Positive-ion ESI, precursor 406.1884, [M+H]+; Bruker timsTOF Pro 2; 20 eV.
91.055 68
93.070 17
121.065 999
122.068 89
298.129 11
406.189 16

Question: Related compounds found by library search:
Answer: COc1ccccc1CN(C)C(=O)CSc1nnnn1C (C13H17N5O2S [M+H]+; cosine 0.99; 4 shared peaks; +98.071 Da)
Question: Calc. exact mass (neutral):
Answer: 405.1801
Question: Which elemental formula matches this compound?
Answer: C22H23N5O3
Question: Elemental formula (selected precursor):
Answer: C22H24N5O3+
Question: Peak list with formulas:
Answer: 121.065 C8H9O+, 91.055 C7H7+
Question: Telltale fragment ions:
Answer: 91.055 = benzyl/tropylium
Question: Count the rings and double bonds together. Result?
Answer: 14
Question: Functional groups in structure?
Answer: methoxy; benzene ring; pyridine; imidazole; pyrimidine
Question: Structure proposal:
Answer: C(c1ccccc1OC)n1c(-c2ccccn2)nc2c1c(=O)[nH]c(=O)n2CCCC
Question: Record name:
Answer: 3-butyl-7-[(2-methoxyphenyl)methyl]-8-(pyridin-2-yl)-2,3,6,7-tetrahydro-1H-purine-2,6-dione
